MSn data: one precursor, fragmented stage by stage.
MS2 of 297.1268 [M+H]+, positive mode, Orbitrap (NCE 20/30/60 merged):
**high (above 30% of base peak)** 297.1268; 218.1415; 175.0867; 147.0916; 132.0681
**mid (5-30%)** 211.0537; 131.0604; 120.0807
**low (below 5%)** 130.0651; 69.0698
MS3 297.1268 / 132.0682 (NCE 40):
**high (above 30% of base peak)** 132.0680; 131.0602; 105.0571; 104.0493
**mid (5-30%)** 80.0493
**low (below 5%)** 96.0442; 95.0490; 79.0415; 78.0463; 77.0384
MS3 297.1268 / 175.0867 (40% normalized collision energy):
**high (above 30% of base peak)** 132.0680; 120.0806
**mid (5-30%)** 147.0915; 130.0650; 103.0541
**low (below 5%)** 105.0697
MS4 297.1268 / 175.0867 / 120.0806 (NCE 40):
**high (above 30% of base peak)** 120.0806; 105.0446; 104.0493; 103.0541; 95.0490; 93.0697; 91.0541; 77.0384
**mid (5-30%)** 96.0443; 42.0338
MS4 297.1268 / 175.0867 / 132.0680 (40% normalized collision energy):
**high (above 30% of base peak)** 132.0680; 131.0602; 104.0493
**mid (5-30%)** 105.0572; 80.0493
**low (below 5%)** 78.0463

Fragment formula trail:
C14H21N2O3S+, minus C6H13O3S gives C8H8N2+
C14H21N2O3S+, minus C4H10O2S gives C10H11N2O+, minus C2HNO gives C8H10N+
C14H21N2O3S+, minus C4H10O2S gives C10H11N2O+, minus C2H3O gives C8H8N2+
FORMULA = C14H20N2O3S
SMILES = Cc1cccc(C2=NC(C(C)C)CO2)c1NS(C)(=O)=O
